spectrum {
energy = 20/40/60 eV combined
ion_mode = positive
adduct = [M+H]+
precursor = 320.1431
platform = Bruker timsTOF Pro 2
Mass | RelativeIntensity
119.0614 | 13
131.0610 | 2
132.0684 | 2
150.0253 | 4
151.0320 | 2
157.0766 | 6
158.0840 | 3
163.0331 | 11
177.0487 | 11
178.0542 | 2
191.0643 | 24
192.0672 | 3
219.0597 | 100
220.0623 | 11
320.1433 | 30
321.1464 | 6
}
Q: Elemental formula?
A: C16H21N3O2S
Q: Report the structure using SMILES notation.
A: CCn1c(SCC(=O)NCC2CCCO2)nc2ccccc21
